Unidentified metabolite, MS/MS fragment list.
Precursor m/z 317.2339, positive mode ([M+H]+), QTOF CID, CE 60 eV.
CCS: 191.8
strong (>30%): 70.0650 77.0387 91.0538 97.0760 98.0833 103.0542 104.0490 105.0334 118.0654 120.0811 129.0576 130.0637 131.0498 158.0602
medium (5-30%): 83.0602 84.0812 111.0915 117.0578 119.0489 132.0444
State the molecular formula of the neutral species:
C18H28N4O
Output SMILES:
CN1CCN(Cc2ccc(C(=O)N3CCCC3CN)cc2)CC1
Known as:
1-(1-{4-[(4-methylpiperazin-1-yl)methyl]benzoyl}pyrrolidin-2-yl)methanamine
